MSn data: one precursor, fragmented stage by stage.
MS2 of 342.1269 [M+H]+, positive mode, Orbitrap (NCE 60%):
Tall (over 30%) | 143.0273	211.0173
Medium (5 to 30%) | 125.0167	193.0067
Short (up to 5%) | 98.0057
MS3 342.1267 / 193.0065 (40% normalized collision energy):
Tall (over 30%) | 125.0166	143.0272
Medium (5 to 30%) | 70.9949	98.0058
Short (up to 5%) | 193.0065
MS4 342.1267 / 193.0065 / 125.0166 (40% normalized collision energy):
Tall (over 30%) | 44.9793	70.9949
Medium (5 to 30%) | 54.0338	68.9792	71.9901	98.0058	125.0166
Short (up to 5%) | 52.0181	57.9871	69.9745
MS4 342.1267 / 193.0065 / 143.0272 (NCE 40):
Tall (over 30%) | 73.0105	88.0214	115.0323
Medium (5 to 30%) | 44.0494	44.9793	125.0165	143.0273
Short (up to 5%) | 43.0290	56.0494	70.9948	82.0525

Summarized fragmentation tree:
C18H20N3O2S+, minus C10H15N gives C8H5N2O2S+, minus C3O2 gives C5H5N2S+
Molecular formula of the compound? C18H19N3O2S. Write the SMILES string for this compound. CCCCc1ccc(NC(=O)c2cnc3scc(C)n3c2=O)cc1.
